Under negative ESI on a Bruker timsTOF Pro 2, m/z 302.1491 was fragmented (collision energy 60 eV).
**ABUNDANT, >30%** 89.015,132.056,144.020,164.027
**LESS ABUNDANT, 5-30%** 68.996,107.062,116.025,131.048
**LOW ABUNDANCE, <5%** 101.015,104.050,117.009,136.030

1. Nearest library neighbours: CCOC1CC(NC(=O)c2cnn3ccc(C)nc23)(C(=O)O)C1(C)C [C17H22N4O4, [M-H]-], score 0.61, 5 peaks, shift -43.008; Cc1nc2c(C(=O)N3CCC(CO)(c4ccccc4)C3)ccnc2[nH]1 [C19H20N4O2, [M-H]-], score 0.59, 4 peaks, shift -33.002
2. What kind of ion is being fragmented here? [M-H]-
3. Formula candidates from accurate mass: C16H24ClF2N (-0.5 ppm), C14H20F3N3O (+1.7 ppm), C8H23ClFN7O2 (-7.3 ppm); 21 CHNOPSFCl formulas within 10 ppm
4. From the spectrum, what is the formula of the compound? C14H20F3N3O
5. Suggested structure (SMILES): CC(C)(C)CC(NC(=O)c1cc(C2CC2)[nH]n1)C(F)(F)F
